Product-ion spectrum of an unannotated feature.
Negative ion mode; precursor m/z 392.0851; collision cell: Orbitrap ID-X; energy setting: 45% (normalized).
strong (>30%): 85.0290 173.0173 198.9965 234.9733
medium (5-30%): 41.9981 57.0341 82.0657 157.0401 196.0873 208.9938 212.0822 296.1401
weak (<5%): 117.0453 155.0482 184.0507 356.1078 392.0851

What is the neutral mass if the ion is [M-H]-? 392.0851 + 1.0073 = 393.0924 Da.
Against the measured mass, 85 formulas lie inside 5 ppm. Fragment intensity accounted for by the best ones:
C14H21FN3O5PS +0.1 ppm, 99%
C21H13F2N3O3 -0.3 ppm, 89%
C11H11F4N9O3 +0.7 ppm, 89%
C16H19N5O3S2 -1.4 ppm, 89%
C18H20ClN3O3S +2.5 ppm, 100%
No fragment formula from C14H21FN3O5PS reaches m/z 356.1078, yet C18H20ClN3O3S explains it as C18H18N3O3S-.
best_formula=C18H20ClN3O3S ppm_error=+2.5 rdbe=10
Fragments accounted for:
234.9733 C10H4ClN2OS-, loss of C8H15NO2
198.9965 C10H3N2OS-, loss of C8H16ClNO2
173.0173 C9H5N2S-, loss of C9H14ClNO3
85.0290 C4H5O2-, loss of C14H14ClN3OS
57.0341 C3H5O-, loss of C15H14ClN3O2S
Substructures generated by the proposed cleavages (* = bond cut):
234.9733 *C(=O)Nc1cccnc1-c1ccc(Cl)s1
198.9965 *C(=O)Nc1cccnc1-c1ccc(*)s1
173.0173 *Nc1cccnc1-c1ccc(*)s1
85.0290 *OC1(*)CCOC1
Record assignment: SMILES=CC1CN(C(=O)Nc2cccnc2-c2ccc(Cl)s2)CC2(CCOC2)O1; formula=C18H20ClN3O3S
